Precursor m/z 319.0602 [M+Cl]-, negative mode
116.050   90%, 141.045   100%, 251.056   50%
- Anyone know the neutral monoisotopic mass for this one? 284.0909
- Based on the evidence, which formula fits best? C14H12N4O3
- Putative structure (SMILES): COC(=O)c1[nH]ncc1NC(=O)c1ccc2cc[nH]c2c1
- Instrument: Orbitrap ID-X
- Which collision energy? 60% (normalized)
